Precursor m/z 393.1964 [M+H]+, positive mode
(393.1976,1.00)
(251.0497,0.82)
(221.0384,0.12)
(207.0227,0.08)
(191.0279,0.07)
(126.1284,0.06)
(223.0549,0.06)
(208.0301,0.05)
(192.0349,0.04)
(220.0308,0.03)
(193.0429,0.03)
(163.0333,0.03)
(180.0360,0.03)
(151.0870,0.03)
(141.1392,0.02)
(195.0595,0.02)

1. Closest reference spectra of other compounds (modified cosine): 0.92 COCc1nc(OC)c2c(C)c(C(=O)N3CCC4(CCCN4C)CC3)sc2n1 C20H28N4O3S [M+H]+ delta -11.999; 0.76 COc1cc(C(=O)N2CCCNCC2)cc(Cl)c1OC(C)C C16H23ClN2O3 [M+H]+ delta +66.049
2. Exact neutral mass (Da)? 392.1882
3. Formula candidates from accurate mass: C24H25FN2O2 (-2.3 ppm), C19H28N4O3S (+2.3 ppm), C14H29ClN8OS (+4.5 ppm), C15H30F2O9 (+8.5 ppm), C16H30ClFN6S (-8.7 ppm); 86 CHNOPSFCl formulas within 10 ppm
4. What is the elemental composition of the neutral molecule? C19H28N4O3S
5. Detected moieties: amide; methoxy; tertiary amine; piperidine; thiophene; pyrimidine
6. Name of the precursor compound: 4-methoxy-2-(methoxymethyl)-5-methyl-N-[2-(1-methylpiperidin-4-yl)ethyl]thieno[2,3-d]pyrimidine-6-carboxamide
7. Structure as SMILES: COCc1nc(OC)c2c(C)c(C(=O)NCCC3CCN(C)CC3)sc2n1
8. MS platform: Bruker timsTOF Pro 2
9. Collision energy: 20/40/60 eV combined
10. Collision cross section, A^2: 198.5
